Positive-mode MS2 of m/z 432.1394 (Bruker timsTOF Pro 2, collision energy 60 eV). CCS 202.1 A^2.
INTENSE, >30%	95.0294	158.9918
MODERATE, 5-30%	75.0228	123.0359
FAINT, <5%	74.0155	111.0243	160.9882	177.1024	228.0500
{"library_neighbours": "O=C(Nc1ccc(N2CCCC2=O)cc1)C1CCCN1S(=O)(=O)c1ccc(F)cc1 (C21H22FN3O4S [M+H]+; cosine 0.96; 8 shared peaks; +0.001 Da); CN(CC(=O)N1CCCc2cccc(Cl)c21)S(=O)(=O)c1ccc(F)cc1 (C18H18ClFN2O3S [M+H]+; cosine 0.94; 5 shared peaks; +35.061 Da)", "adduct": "[M+H]+", "candidate_formulas": "C21H22FN3O4S (+1.4 ppm), C13H27Cl2F4N5S (+4.8 ppm), C18H30Cl2F2NO2P (-8.8 ppm), C12H24Cl2FN9O3 (-9.7 ppm); 207 CHNOPSFCl formulas within 10 ppm", "formula": "C21H22FN3O4S", "fragments": "158.9918 C6H4FO2S+, 95.0294 C6H4F+, 75.0228 C6H3+", "smiles": "O=C(Nc1cccc(N2CCCC2=O)c1)C1CCCN1S(=O)(=O)c1ccc(F)cc1"}
